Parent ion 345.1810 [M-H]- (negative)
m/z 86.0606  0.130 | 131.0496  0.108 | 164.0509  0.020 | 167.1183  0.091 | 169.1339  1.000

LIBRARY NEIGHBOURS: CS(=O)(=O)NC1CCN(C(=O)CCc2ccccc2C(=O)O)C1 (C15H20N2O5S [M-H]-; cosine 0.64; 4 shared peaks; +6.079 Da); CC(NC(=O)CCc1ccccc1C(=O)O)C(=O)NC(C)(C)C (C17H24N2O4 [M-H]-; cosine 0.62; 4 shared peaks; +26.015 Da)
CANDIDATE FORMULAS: C14H26F4N2O3 (+0.9 ppm), C20H27FN2S (+1.1 ppm), C9H24F2N8O4 (-1.7 ppm), C19H26N2O4 (-2.8 ppm); 20 CHNOPSFCl formulas within 5 ppm
FORMULA: C19H26N2O4
SMILES: CC(C)C(=O)NC1CCCN(C(=O)CCc2ccccc2C(=O)O)C1
INSTRUMENT: Orbitrap ID-X
COLLISION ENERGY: NCE 45%
